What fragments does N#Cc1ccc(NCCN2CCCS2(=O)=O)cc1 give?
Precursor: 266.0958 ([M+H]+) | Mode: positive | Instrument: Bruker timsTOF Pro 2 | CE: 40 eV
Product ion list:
m/z,RelativeIntensity,Ion
84.0817,7,C5H10N+
91.0550,7,C7H7+
102.0345,5,C7H4N+
104.0502,4,C7H6N+
116.0499,9,C8H6N+
117.0454,5,C7H5N2+
117.0574,6,C8H7N+
118.0525,4,C7H6N2+
118.0657,14,C8H8N+
119.0618,6,C7H7N2+
128.0499,22,C9H6N+
143.0609,29,C9H7N2+
145.0765,100,C9H9N2+
148.0428,15,C5H10NO2S+
Ion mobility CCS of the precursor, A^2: 163.5
